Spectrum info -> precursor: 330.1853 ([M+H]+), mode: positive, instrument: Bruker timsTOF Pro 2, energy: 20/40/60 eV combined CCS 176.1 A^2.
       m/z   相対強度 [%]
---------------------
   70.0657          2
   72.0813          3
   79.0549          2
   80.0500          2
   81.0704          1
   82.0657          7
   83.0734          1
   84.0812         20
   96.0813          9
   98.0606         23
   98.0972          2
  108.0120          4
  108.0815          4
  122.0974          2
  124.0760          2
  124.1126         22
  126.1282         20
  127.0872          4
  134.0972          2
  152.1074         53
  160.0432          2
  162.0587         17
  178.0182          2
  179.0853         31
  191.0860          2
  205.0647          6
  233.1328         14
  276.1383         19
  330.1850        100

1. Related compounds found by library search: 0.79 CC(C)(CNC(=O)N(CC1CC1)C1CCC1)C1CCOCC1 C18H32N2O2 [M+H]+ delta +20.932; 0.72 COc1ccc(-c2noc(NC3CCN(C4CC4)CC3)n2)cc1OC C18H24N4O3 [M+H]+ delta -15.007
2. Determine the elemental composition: C15H27N3O3S
3. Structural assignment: CS(=O)(=O)N1CCC(CNC(=O)N(CC2CC2)CC2CC2)C1
